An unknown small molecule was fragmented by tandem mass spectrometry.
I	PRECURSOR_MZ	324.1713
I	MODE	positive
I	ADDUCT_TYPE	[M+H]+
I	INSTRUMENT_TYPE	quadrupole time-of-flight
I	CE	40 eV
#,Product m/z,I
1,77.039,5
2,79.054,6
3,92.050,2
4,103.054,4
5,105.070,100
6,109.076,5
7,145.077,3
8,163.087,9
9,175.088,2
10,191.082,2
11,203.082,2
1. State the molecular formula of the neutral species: C19H21N3O2
2. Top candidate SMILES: Cc1ccc(CN2CC(C(=O)Nc3ncccc3C)CC2=O)cc1
